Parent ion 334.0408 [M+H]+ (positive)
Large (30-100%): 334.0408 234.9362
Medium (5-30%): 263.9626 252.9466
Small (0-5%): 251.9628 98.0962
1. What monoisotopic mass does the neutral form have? 333.0338
2. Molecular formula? C11H16IN3O
3. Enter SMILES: CC1CCCCN1C(=O)c1nn(C)cc1I
4. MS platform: Orbitrap ID-X
5. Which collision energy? 20% (normalized)
